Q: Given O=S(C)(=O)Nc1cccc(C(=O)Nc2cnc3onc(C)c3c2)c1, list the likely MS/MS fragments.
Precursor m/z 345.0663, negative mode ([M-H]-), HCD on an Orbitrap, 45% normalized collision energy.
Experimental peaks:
(330.042,283) (267.088,287) (266.080,296) (265.073,108) (252.065,121) (251.057,520) (240.077,96) (238.062,443) (224.046,375) (210.030,102) (208.051,403) (198.066,82) (197.059,107) (174.030,103) (171.056,128) (169.019,115) (160.015,1000) (91.042,216) (76.970,171) (41.998,113)
